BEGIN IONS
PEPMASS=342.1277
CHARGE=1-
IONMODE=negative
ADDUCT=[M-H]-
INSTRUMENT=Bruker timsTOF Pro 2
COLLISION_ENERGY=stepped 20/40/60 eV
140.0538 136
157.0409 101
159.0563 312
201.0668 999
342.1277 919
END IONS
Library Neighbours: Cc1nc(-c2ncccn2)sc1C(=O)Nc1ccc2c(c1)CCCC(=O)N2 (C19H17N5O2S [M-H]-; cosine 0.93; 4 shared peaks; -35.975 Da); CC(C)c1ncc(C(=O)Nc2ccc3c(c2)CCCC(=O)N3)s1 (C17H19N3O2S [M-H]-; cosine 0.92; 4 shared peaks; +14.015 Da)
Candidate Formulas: C18H21N3O2S (-1.4 ppm), C15H23Cl2N5 (+5.6 ppm), C16H26NO3PS (-6.2 ppm), C13H18F5N3O2 (+8.9 ppm); 58 CHNOPSFCl formulas within 10 ppm
Formula: C18H21N3O2S
Fragments: 201.0668 C11H9N2O2-, 159.0563 C9H7N2O-, 157.0409 C9H5N2O-, 140.0538 C7H10NS-
Smiles: CC(C)(C)c1ncc(C(=O)Nc2ccc3c(c2)CCCC(=O)N3)s1
Name: 2-tert-butyl-N-(2-oxo-2,3,4,5-tetrahydro-1H-1-benzazepin-7-yl)-1,3-thiazole-5-carboxamide
